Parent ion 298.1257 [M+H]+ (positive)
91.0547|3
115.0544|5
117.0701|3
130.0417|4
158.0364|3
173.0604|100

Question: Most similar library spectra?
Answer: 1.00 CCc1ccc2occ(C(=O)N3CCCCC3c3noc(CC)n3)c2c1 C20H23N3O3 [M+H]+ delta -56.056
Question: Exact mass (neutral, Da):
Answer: 297.1176
Question: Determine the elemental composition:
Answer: C15H17F2NO3
Question: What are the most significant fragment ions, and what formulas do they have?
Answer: 130.0417 C9H6O+, 117.0701 C9H9+, 115.0544 C9H7+
Question: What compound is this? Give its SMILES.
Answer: CCc1ccc2occ(C(=O)NC(CCO)C(F)F)c2c1
Question: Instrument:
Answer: Bruker timsTOF Pro 2
Question: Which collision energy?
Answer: 40 eV
Question: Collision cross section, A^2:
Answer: 164.5
